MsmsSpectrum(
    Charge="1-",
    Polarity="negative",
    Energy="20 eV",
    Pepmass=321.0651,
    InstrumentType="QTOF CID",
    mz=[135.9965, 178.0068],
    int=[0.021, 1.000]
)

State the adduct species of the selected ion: [M-H]-
Neutral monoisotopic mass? 322.0720
Which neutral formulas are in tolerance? C15H21Cl2FS (-0.4 ppm), C15H15ClN2O4 (+1.1 ppm), C14H20Cl2O4 (-4.6 ppm), C16H10N4O4 (+6.7 ppm), C8H20ClN2O7P (+8.4 ppm); 86 CHNOPSFCl formulas within 10 ppm
Give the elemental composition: C15H15ClN2O4
Annotate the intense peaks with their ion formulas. 178.0068 C9H5ClNO-
Total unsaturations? 9
In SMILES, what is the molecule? CC(C)C(NC(=O)c1cc(-c2cccc(Cl)c2)on1)C(=O)O
Give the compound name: (2S)-2-{[5-(3-chlorophenyl)-1,2-oxazol-3-yl]formamido}-3-methylbutanoic acid
